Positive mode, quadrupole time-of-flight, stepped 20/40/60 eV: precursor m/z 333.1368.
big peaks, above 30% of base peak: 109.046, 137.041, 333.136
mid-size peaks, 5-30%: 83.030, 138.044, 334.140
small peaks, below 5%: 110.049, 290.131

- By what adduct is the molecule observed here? [M+H]+
- Exact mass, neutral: 332.1285
- Determine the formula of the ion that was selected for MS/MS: C16H18FN4O3+
- Base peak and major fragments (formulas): 290.131 C15H17FN3O2+, 137.041 C8H6FO+, 109.046 C7H6F+
- What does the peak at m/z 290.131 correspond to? C15H17FN3O2+
- Neutral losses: CHNO (isocyanic acid) to 290.131
- Notable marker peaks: 109.046 = fluorobenzyl
- Based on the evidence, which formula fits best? C16H17FN4O3
- What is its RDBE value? 10
- What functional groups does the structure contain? amide; aniline nitrogen; benzene ring; pyrrolidine; aryl fluoride
- Top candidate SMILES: Cc1c(F)cccc1C(=O)N1CC2COCC2(c2nnc(N)o2)C1
